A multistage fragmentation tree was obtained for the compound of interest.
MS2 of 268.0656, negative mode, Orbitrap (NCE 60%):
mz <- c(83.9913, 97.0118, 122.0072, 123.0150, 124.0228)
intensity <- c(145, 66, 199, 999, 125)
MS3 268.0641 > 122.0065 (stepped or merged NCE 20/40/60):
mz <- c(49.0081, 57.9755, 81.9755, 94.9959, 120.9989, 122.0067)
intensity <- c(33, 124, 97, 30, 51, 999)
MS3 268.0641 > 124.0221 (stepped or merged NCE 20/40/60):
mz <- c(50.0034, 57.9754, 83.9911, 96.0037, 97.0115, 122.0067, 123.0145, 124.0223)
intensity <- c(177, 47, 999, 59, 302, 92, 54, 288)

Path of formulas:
C12H14NO4S- -(C6H10O4)-> C6H4NS-
C12H14NO4S- -(C6H8O4)-> C6H6NS-
Adduct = [M-H]-
Formula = C12H15NO4S
Smiles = CC(C)(C)OC(=O)N1CCc2sc(C(=O)O)cc21
